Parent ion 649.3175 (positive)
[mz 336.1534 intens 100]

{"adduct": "[2M+Na]+", "formula": "C14H23N3O5", "fragments": "336.1534 C14H23N3NaO5+", "instrument": "Bruker timsTOF Pro 2", "collision_energy": "20 eV", "ccs": "243.4"}
